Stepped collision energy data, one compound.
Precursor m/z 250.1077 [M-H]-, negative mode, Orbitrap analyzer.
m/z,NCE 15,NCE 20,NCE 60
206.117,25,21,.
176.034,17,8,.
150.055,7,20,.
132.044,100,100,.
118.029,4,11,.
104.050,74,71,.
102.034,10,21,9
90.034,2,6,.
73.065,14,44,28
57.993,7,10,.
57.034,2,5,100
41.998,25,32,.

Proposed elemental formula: C13H17NO4. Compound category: Carboxylic acids and derivatives. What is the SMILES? CC(C)(C)OC(=O)NC(C(=O)O)c1ccccc1. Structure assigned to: Boc-Phg-OH.
